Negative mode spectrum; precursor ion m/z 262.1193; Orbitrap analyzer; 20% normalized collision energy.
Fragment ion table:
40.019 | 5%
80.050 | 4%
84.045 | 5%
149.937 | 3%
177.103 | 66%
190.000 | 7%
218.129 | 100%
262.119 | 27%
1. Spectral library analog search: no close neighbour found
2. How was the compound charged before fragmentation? [M-H]-
3. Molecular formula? C13H17N3O3
4. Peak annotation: 218.129 C12H16N3O-; 84.045 C4H6NO-; 80.050 C5H6N-; 40.019 C2H2N-
5. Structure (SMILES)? O=C(O)c1cc(C2CCN(C(=O)C3CC3)CC2)[nH]n1
